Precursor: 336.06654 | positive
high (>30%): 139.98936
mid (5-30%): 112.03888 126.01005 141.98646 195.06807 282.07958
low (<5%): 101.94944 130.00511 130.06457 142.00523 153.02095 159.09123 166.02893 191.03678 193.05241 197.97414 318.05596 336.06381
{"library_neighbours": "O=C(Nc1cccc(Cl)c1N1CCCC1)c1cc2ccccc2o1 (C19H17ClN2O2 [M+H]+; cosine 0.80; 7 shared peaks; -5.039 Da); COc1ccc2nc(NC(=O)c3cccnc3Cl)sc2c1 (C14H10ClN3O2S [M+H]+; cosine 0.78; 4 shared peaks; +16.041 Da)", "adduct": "[M+H]+", "neutral_mass": "335.0592", "formula": "C16H15Cl2N3O", "precursor_ion": "C16H16Cl2N3O+", "smiles": "c1ccc(NC(=O)c2cccnc2Cl)c(N2CCCC2)c1Cl", "instrument": "Orbitrap ID-X", "collision_energy": "NCE 45%"}
